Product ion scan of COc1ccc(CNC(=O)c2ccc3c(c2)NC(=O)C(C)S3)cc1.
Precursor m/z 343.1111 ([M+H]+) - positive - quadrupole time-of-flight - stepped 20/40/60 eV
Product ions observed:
>30%: [121.0654 [C8H9O+]]
5-30%: [206.0273 [C10H8NO2S+],91.0544 [C7H7+],77.0384 [C6H5+]]
<5%: [122.0063 [C6H4NS+],78.0457 [C6H6+]]
Collision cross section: 187.2
